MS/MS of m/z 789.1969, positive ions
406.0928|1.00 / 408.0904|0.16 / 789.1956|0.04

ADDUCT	[2M+Na]+
FORMULA	C20H18ClN3O3
FRAGMENTS	406.0928 C20H18ClN3NaO3+
INSTRUMENT	Bruker timsTOF Pro 2
COLLISION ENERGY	20 eV
CCS	252.7
